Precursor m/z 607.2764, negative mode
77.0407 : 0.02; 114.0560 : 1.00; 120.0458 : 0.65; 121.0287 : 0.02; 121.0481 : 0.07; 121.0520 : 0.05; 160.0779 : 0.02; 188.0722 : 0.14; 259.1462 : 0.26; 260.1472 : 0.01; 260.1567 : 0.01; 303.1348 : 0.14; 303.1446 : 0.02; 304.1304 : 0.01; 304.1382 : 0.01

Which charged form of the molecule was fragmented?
[2M-H]-
Molecular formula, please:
C16H20N2O4
Any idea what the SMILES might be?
O=C(CCCNC(=O)c1ccccc1)NC(C(=O)O)C1CC1
Which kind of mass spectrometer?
Bruker timsTOF Pro 2
CE:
60 eV
Collision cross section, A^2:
241.6
